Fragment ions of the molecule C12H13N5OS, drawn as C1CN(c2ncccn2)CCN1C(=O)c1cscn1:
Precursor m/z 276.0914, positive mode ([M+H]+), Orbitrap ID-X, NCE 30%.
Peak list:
Large:
129.9957, 155.0273
Medium:
111.9852, 122.0712, 233.0494, 276.0916
Small:
163.0979, 181.0432, 258.0810
